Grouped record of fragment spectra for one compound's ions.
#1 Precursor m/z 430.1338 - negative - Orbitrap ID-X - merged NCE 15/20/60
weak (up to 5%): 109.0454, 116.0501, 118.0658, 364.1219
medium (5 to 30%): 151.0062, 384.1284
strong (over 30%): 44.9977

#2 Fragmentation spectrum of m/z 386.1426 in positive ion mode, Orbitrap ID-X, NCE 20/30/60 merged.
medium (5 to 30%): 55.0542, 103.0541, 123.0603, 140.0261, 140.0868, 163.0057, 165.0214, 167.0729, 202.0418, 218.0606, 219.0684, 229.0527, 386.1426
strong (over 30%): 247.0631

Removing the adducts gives 385.1356 from 430.1338 as [M+HCOO]-; 385.1353 from 386.1426 as [M+H]+.
Assigned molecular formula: C21H21ClFN3O
What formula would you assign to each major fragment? from the [M+H]+ precursor, 247.0631 C13H12ClN2O+, 229.0527 C13H10ClN2+, 219.0684 C12H12ClN2+, 167.0729 C12H9N+, 123.0603 C8H8F+
Molecular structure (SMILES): N#Cc1cc(Cl)ccc1N1CCC(C(=O)NCCc2ccccc2F)CC1
